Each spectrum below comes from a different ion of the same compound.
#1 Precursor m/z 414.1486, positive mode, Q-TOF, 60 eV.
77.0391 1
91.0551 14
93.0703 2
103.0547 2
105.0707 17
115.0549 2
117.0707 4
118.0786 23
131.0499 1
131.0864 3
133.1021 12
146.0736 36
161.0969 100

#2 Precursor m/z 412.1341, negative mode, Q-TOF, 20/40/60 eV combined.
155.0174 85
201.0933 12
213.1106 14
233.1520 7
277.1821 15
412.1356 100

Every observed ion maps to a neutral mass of 413.1413 from 414.1486 as [M+H]+; 413.1414 from 412.1341 as [M-H]-.
MolecularFormula: C21H23N3O4S
Top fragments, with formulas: from the [M+H]+ precursor, 161.0969 C11H13O+; 133.1021 C10H13+; 118.0786 C9H10+; 117.0707 C9H9+; 91.0551 C7H7+
What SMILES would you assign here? Cc1ccc(S(=O)(=O)n2nc(OC(=O)c3ccc(C(C)(C)C)cc3)cc2N)cc1
